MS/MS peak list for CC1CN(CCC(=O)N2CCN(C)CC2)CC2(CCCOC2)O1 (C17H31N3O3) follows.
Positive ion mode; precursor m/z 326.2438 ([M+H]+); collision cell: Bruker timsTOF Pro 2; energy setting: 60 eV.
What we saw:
70.0663 7
71.0504 5
72.0818 9
84.0817 100
95.0498 3
95.0861 5
96.0834 3
99.0448 6
100.0764 16
114.0919 7
126.0918 5
184.1341 14
CCS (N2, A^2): 181.2
